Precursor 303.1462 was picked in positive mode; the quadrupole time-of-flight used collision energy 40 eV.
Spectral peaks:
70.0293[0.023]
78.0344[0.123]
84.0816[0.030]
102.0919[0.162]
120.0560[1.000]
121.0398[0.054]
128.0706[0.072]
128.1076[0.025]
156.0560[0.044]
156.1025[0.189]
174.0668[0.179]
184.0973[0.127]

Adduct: [M+H]+. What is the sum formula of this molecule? C15H18N4O3. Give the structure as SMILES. CC1CN(C(=O)CCc2nc(-c3ccccn3)no2)CCO1.
